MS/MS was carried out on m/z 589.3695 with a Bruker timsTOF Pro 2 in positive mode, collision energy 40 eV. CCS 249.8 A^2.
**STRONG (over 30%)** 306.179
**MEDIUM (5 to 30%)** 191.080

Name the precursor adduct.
[2M+Na]+
Monoisotopic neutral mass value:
283.1896
Suggest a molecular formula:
C14H25N3O3
Assign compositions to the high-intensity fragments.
306.179 C14H25N3NaO3+, 191.080 C8H12N2NaO2+
Which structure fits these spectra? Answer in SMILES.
O=C(CNC(=O)N1CC(C)OC(C)C1)N1CCCCC1
